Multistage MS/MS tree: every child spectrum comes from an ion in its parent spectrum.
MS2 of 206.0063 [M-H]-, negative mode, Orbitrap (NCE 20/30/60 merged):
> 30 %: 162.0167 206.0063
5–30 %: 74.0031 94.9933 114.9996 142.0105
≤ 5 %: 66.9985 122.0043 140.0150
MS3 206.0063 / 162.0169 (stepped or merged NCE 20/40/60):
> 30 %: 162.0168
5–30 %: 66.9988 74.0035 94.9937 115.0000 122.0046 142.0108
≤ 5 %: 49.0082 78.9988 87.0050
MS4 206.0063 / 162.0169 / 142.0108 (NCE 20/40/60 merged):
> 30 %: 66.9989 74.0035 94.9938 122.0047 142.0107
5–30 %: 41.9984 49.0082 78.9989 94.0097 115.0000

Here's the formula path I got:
C7H3F3NO3-, minus CO2 gives C6H3F3NO-, minus FH gives C6H2F2NO-
Question: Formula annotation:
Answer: C7H4F3NO3
Question: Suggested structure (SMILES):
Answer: O=C(O)c1cc(C(F)(F)F)c[nH]c1=O
